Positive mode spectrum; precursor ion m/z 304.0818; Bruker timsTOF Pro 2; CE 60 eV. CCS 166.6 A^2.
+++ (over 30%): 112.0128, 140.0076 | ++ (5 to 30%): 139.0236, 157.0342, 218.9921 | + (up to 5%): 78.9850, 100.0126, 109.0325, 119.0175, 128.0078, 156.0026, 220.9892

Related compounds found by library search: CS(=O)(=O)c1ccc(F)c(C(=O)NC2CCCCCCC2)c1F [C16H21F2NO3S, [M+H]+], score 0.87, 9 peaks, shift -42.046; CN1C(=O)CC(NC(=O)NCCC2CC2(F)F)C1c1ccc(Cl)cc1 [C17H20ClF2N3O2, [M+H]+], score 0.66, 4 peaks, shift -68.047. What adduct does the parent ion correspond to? [M+H]+. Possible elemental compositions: C13H15F2NO3S (+1.5 ppm), C9H22NO4PS2 (+5.7 ppm), C9H15F2NO8 (-6.8 ppm); 49 CHNOPSFCl formulas within 10 ppm. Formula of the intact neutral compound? C13H15F2NO3S. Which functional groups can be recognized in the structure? amide; sulfone; benzene ring; aryl fluoride. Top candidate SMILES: CS(=O)(=O)c1ccc(F)c(C(=O)NC2CCCC2)c1F.
